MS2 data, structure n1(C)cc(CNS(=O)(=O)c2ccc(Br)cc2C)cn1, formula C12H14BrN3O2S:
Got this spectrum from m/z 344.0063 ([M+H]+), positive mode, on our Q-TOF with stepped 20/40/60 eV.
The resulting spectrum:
83.061(28%) 90.047(8%) 95.061(67%) 96.059(8%) 110.072(12%) 168.965(35%) 232.927(19%) 344.007(100%)
Ion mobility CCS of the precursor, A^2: 175.3
